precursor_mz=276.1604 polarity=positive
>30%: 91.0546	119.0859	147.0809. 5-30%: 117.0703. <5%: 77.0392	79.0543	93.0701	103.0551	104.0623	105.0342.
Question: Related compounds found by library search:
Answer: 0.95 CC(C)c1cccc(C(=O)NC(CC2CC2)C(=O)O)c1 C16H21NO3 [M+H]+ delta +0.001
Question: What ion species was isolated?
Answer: [M+H]+
Question: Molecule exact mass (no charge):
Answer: 275.1521
Question: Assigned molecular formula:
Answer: C16H21NO3
Question: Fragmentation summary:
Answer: 147.0809 C10H11O+, 119.0859 C9H11+, 91.0546 C7H7+
Question: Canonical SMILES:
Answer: CC(C)c1cccc(C(=O)N2CCC(C(=O)O)CC2)c1
Question: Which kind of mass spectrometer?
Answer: Bruker timsTOF Pro 2
Question: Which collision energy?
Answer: 40 eV
Question: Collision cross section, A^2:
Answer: 168.2
